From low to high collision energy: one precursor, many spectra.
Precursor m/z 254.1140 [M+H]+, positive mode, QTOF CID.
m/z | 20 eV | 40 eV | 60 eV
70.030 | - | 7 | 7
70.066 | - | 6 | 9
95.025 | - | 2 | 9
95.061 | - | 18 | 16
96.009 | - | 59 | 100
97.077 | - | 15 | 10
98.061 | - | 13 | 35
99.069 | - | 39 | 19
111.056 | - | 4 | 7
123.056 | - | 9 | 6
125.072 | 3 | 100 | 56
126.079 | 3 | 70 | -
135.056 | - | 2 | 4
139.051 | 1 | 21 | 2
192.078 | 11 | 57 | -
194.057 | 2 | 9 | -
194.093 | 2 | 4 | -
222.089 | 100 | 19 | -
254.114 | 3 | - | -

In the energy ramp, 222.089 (C10H12N3O3+) starts as the base peak and 96.009 (C4H2NO2+) ends as it.
Give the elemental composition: C11H15N3O4
Top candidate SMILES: COCCN1CCN(C(=O)c2ccon2)CC1=O
Identify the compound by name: 1-(2-methoxyethyl)-4-(1,2-oxazole-3-carbonyl)piperazin-2-one
